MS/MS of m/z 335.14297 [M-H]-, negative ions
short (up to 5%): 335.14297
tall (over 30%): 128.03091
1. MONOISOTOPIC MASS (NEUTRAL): 336.1510
2. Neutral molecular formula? C15H18F2N6O
3. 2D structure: CN(C)c1ncc(NC(=O)Nc2cc(F)cc(F)c2)c(N(C)C)n1
4. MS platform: Orbitrap ID-X
5. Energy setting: 15% (normalized)
